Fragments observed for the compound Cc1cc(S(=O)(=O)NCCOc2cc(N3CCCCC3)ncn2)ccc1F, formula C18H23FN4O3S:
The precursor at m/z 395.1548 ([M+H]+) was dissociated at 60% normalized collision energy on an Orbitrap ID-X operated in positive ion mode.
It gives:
109.0449 19 C7H6F+
127.0555 10
135.0919 7
136.0759 3
137.0511 34
173.0070 12 C7H6FO2S+
180.1134 100 C9H14N3O+
